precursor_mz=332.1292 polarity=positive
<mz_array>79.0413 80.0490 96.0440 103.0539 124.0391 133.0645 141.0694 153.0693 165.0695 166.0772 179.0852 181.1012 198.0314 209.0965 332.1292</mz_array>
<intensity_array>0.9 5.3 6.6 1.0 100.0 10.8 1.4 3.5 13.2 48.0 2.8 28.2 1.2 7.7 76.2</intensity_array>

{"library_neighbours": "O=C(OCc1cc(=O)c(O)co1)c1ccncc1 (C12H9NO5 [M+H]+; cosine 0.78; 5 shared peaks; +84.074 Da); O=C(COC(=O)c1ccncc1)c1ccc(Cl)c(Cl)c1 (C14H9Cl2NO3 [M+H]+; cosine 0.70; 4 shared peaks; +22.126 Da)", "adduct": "[M+H]+", "candidate_formulas": "C18H18FNO4 (-0.2 ppm), C11H24ClFN3O3P (-2.6 ppm), C21H17NO3 (+3.3 ppm); 31 CHNOPSFCl formulas within 5 ppm", "formula": "C21H17NO3", "fragments": "181.1012 C14H13+, 166.0772 C13H10+, 124.0391 C6H6NO2+", "rdbe": "14", "smiles": "Cc1ccc(C(=O)C(OC(=O)c2ccncc2)c2ccccc2)cc1", "instrument": "Orbitrap ID-X", "collision_energy": "merged NCE 20/30/60"}
